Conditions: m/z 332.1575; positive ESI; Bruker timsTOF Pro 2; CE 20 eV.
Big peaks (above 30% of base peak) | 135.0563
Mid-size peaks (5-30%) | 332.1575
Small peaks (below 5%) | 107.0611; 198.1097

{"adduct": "[M+H]+", "neutral_mass": "331.1496", "candidate_formulas": "C18H19F2N3O (+1.8 ppm), C11H26ClN3O6 (-2.4 ppm), C8H17F4N9O (+3.0 ppm); 42 CHNOPSFCl formulas within 10 ppm", "formula": "C18H19F2N3O", "smiles": "O=C(CCc1ncccn1)N1CCCCC1c1ccc(F)cc1F"}
